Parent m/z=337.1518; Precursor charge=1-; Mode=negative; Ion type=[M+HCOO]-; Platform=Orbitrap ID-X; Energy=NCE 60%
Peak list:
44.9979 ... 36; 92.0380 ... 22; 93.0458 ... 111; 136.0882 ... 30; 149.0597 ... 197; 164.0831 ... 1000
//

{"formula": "C14H20N4O3", "smiles": "O=C(c1cc(NC(=O)NC2(C)CCOC2)ccn1)N(C)C"}
